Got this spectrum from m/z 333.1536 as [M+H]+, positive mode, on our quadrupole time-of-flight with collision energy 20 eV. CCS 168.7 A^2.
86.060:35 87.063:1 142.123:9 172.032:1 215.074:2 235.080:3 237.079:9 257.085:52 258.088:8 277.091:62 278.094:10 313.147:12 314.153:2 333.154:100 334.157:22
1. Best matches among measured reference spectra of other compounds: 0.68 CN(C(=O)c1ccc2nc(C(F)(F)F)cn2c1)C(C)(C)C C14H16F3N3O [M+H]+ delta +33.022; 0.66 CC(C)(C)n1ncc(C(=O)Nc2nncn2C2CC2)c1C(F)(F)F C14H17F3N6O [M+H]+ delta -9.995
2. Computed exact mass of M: 332.1460
3. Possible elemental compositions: C9H25N4O7P (+0.7 ppm), C14H19F3N4O2 (+0.9 ppm), C13H26F2O5S (-1.7 ppm), C19H24O3S (+5.1 ppm), C10H24N2O10 (+9.7 ppm); 53 CHNOPSFCl formulas within 10 ppm
4. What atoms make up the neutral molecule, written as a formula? C14H19F3N4O2
5. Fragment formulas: 313.147 C14H19F2N4O2+; 277.091 C10H12F3N4O2+; 257.085 C10H11F2N4O2+; 237.079 C10H10FN4O2+; 142.123 C8H16NO+; 86.060 C4H8NO+
6. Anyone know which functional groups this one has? urea, morpholine, pyrazole, trifluoromethyl
7. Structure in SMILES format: Cn1cc(NC(=O)N2CCOCC2CC2CC2)c(C(F)(F)F)n1
